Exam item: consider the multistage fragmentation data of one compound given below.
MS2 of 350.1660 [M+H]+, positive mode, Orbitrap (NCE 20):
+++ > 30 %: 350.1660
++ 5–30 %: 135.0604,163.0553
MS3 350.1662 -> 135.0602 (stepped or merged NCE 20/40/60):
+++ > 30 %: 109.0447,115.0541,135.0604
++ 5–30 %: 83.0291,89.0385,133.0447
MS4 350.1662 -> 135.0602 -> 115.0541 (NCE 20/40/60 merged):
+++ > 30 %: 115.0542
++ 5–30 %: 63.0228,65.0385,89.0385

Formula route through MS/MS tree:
C21H21FN3O+ -(C12H13N3O)-> C9H8F+ -(FH)-> C9H7+
{"formula": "C21H20FN3O", "smiles": "c1(F)ccc(C2(C(=O)N3CC(n4c(C)nc5ccccc54)C3)CC2)cc1"}
